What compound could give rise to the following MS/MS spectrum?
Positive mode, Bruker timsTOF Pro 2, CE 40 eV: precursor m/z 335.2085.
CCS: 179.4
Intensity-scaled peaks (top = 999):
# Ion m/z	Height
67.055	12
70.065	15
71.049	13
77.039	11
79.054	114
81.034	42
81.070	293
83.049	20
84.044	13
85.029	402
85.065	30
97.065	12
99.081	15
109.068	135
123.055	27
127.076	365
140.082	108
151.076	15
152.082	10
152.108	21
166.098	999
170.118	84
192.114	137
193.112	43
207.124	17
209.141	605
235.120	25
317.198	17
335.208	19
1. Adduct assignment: [M+H]+
2. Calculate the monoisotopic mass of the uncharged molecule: 334.2005
3. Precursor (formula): C17H27N4O3+
4. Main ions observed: 209.141 C10H17N4O+; 166.098 C8H12N3O+; 140.082 C6H10N3O+; 127.076 C7H11O2+; 109.068 C7H9O+; 85.029 C4H5O2+; 81.070 C6H9+; 79.054 C6H7+
5. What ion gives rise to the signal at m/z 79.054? C6H7+
6. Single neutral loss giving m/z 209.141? C7H10O2
7. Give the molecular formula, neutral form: C17H26N4O3
8. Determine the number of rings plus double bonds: 7
9. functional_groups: amide; methoxy; aniline nitrogen; piperazine; pyrimidine
10. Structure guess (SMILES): COc1cc(C)nc(N2CCN(C(=O)CCC3CCCO3)CC2)n1
